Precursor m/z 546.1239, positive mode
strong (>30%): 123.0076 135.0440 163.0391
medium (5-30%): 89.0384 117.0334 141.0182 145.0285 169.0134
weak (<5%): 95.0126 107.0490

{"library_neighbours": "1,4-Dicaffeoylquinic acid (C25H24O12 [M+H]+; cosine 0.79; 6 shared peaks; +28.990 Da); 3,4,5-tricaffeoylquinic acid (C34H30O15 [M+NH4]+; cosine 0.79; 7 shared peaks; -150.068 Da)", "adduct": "[M+NH4]+", "formula": "C25H20O13", "fragments": "169.0134 C7H5O5+; 163.0391 C9H7O3+; 145.0285 C9H5O2+; 141.0182 C6H5O4+; 135.0440 C8H7O2+; 123.0076 C6H3O3+; 117.0334 C8H5O+; 89.0384 C7H5+", "class": "Tetracarboxylic acids and derivatives", "np_class": "Shikimates and Phenylpropanoids; Phenylpropanoids (C6-C3)", "groups": "carboxylic acid, ester, phenol, benzene ring", "name": "(2S,3R,4R)-3,4-bis[[(E)-3-(3,4-dihydroxyphenyl)prop-2-enoyl]oxy]-3,4-dihydro-2H-pyran-2,6-dicarboxylic acid", "smiles": "O=C(C=Cc1ccc(O)c(O)c1)OC1C=C(C(=O)O)OC(C(=O)O)C1OC(=O)C=Cc1ccc(O)c(O)c1", "instrument": "Orbitrap ID-X", "collision_energy": "NCE 60%"}
